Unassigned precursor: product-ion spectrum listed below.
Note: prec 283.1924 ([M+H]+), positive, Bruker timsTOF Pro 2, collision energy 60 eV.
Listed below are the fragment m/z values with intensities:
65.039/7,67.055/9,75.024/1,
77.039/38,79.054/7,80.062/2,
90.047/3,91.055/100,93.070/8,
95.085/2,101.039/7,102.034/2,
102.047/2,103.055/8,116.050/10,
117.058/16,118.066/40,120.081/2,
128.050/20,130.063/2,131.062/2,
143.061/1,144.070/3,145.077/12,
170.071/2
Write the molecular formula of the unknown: C17H22N4
Q: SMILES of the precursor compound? c1ncn(Cc2ccc(CNC3CC4(CCC4)C3)cc2)n1
